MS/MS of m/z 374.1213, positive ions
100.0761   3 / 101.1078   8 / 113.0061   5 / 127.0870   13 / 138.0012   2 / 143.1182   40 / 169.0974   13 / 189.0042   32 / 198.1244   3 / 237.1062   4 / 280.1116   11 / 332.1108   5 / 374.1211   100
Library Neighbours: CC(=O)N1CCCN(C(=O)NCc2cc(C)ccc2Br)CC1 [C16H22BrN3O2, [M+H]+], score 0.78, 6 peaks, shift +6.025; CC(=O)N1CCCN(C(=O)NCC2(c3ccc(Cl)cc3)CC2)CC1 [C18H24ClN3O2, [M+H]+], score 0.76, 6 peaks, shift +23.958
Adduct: [M+H]+
Formula: C15H23N3O4S2
Fragments: 189.0042 C7H9O2S2+, 143.1182 C7H15N2O+, 127.0870 C6H11N2O+
Rdbe: 6
Smiles: CCS(=O)(=O)c1ccc(CNC(=O)N2CCCN(C(C)=O)CC2)s1
Instrument: Bruker timsTOF Pro 2
Collision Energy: 20 eV
Ccs: 174.4
